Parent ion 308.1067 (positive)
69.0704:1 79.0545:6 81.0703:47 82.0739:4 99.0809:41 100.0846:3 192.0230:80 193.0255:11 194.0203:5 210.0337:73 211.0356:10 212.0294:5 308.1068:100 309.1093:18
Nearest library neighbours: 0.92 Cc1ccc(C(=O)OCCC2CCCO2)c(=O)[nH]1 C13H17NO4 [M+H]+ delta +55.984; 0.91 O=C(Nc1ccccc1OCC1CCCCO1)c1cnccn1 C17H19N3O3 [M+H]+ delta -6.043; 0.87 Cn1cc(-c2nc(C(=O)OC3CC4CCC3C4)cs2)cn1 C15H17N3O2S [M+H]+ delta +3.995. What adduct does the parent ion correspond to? [M+H]+. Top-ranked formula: C14H17N3O3S. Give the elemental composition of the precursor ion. C14H18N3O3S+. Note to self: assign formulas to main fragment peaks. 210.0337 C8H8N3O2S+, 192.0230 C8H6N3OS+, 99.0809 C6H11O+, 81.0703 C6H9+, 79.0545 C6H7+. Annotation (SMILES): Cn1cc(-c2nc(C(=O)OCC3CCCOC3)cs2)cn1. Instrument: Bruker timsTOF Pro 2. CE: 20 eV. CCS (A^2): 166.1.
